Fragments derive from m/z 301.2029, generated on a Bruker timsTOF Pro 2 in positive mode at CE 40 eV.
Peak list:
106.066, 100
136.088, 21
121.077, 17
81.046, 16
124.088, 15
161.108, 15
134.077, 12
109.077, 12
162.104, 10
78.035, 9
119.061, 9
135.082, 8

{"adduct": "[M+H]+", "formula": "C17H24N4O", "smiles": "CC(NC1CCOC1c1ccnn1C(C)C)c1ccccn1", "name": "(2S,3S)-2-[1-(propan-2-yl)-1H-pyrazol-5-yl]-N-[1-(pyridin-2-yl)ethyl]oxolan-3-amine"}
